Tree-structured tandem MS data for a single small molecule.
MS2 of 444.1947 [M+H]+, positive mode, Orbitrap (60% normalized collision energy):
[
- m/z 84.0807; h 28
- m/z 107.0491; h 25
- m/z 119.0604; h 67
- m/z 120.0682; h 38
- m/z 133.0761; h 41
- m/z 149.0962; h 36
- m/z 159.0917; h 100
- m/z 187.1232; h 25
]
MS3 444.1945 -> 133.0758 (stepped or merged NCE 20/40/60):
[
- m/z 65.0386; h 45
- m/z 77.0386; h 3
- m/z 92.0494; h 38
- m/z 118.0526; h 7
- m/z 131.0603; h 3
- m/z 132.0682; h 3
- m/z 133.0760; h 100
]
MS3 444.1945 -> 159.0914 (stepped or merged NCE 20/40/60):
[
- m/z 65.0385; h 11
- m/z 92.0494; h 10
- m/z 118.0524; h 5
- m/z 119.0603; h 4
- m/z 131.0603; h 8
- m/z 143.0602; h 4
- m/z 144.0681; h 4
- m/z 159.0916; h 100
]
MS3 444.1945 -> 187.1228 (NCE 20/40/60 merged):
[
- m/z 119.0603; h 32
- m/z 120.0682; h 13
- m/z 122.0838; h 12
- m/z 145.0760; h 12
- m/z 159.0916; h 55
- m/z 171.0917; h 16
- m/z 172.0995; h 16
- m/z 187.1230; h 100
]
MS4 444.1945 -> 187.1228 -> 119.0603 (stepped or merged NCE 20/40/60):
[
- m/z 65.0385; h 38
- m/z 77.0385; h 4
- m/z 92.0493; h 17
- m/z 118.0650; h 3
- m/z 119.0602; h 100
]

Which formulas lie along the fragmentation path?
C23H30N3O4S+ -(C15H21NO4S)-> C8H9N2+
C23H30N3O4S+ -(C13H19NO4S)-> C10H11N2+
C23H30N3O4S+ -(C11H15NO4S)-> C12H15N2+ -(C5H8)-> C7H7N2+
- Identify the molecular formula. C23H29N3O4S
- Please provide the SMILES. CC(C)c1ccc(OCC(=O)N2CCC(N3c4ccccc4N(C)S3(=O)=O)CC2)cc1
